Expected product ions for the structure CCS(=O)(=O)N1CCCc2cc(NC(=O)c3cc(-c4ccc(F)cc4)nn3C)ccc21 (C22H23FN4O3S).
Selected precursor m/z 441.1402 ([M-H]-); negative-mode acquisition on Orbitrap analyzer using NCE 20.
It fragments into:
small peaks (<5%): 441.1409 [C22H22FN4O3S-] | mid-size peaks (5-30%): 63.9618 [O2S-] | big peaks (>30%): 93.0009 [C2H5O2S-]; 347.1313 [C20H16FN4O-]
